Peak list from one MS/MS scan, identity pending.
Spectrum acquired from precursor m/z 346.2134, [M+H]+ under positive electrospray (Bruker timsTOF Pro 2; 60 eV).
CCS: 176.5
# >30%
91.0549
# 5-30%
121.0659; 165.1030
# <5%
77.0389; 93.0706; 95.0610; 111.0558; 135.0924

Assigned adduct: [M+H]+. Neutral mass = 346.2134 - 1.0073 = 345.2061 Da.
Of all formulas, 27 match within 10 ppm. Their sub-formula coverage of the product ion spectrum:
C12H27N9OS +0.6 ppm, 100%
C16H28FN3O4 -0.8 ppm, 100%
C19H27N3O3 +2.6 ppm, 100%
Rather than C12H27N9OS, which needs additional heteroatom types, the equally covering C19H27N3O3 is selected (+2.6 ppm, RDBE 8).
Product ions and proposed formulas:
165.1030 C9H13N2O+, loss of C10H15NO2
121.0659 C8H9O+, loss of C11H19N3O2
93.0706 C7H9+, loss of C12H19N3O3
91.0549 C7H7+, loss of C12H21N3O3; benzyl/tropylium
Bond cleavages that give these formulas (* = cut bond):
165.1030 *CC1CCOC1c1nccn1C
121.0659 *Cc1ccccc1OC
93.0706 *Cc1ccccc1*
91.0549 *Cc1ccccc1*
Structure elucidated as COc1ccccc1CN(CCO)CC1CCOC1c1nccn1C; its formula is C19H27N3O3.
